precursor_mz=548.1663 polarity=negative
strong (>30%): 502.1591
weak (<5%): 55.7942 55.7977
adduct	[M+HCOO]-
neutral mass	503.1681
formula	C26H20F3N7O
fragments	502.1591 C26H19F3N7O-
class	Benzenoids > Benzene and substituted derivatives > Anilides
smiles	Cc1ccc(C(=O)Nc2cccc(C(F)(F)F)c2)cc1Nc1nc(-c2cccnc2)nc2c1cnn2C
name	NVP-BHG712
instrument	Orbitrap ID-X
collision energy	15% (normalized)
